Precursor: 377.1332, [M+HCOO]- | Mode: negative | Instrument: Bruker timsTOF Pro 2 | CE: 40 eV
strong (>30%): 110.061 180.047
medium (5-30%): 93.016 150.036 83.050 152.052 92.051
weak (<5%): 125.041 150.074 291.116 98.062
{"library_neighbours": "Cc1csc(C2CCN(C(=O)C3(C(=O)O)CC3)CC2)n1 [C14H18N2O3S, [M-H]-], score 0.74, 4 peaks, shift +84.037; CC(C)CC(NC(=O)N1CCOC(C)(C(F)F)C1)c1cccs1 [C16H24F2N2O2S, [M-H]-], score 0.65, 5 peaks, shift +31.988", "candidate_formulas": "C11H25ClN2O7 (-0.1 ppm), C15H19F3N2O3 (+0.7 ppm), C10H23ClF2N6S (-3.5 ppm), C17H20N2O5 (-6.7 ppm); 60 CHNOPSFCl formulas within 10 ppm", "formula": "C15H19F3N2O3", "fragments": "152.052 C8H7FNO-, 150.036 C8H5FNO-, 125.041 C7H6FO-, 110.061 C6H8NO-, 93.016 C3H3F2O-, 83.050 C5H7O-", "smiles": "CC1(C(F)F)CN(C(=O)NCc2ccc(CO)c(F)c2)CCO1"}
